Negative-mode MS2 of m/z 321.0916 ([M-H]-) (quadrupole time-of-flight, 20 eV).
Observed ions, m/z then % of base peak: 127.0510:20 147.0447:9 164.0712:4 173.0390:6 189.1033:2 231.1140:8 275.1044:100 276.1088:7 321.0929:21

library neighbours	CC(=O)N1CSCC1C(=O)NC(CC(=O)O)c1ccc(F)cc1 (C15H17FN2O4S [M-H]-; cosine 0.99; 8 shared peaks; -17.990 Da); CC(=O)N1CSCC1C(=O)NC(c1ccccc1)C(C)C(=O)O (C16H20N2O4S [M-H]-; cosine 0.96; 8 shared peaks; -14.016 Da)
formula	C15H18N2O4S
fragments	275.1044 C14H15N2O4-, 147.0447 C9H7O2-, 127.0510 C5H7N2O2-
smiles	C(=O)(O)CC(NC(=O)C1CSCN1C(C)=O)c1ccccc1
name	3-[(3-acetyl-1,3-thiazolidin-4-yl)formamido]-3-phenylpropanoic acid
